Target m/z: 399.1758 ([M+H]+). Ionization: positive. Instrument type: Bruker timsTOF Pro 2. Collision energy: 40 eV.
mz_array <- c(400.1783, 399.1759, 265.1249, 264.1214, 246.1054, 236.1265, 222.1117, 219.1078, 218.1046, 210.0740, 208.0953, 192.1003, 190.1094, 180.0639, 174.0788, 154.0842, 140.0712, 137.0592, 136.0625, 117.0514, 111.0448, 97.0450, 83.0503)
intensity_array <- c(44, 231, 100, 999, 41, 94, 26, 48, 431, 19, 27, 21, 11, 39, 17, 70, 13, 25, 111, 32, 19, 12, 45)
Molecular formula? C17H21F3N6O2
functional_groups: amide, imidazole, pyrimidine, trifluoromethyl
Which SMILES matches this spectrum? CC1(CC(F)(F)F)CN(C(=O)C2CCC(Cn3cnc4c(N)ncnc43)O2)C1
What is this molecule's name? rac-9-{[(2R,5S)-5-[3-methyl-3-(2,2,2-trifluoroethyl)azetidine-1-carbonyl]oxolan-2-yl]methyl}-9H-purin-6-amine
